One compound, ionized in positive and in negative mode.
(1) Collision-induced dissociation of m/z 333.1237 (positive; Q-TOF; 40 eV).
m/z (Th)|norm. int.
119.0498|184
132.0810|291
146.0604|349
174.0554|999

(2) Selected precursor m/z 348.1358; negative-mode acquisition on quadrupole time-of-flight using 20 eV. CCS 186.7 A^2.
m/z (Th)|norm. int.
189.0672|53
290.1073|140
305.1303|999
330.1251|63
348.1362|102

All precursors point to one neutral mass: 349.1430 from 333.1237 as [M+H-NH3]+, 349.1431 from 348.1358 as [M-H]-.
Question: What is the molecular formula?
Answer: C20H19N3O3
Question: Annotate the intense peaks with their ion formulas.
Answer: from the [M-H]- precursor, 330.1251 C20H16N3O2-; 305.1303 C19H17N2O2-; 290.1073 C18H14N2O2-; 189.0672 C10H9N2O2-
Question: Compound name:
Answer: 2-(6-methoxy-1H-indole-2-carbonyl)-1,2,3,4-tetrahydroisoquinoline-1-carboxamide
Question: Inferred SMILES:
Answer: COc1ccc2cc(C(=O)N3CCc4ccccc4C3C(N)=O)[nH]c2c1
